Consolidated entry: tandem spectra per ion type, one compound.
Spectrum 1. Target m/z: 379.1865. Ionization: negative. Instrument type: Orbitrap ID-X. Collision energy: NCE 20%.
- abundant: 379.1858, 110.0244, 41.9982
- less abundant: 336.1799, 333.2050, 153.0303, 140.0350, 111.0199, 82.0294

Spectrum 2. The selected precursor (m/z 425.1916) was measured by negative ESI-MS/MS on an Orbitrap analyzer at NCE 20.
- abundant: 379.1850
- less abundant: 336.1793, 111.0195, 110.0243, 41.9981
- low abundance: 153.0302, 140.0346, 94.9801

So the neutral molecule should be 380.1938 from 379.1865 as [M-H]-; 380.1934 from 425.1916 as [M+HCOO]-.
Question: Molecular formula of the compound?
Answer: C19H28N2O6
Question: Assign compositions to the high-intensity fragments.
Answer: from the [M-H]- precursor, 336.1799 C18H26NO5-; 140.0350 C6H6NO3-; 111.0199 C4H3N2O2-; 110.0244 C5H4NO2-; 41.9982 CNO-
Question: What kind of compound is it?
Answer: Pyrimidine nucleosides
Question: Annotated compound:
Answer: Simamycin
Question: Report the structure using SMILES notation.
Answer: CC(C)=CCCC(C)=CCOCC1OC(n2ccc(=O)[nH]c2=O)C(O)C1O
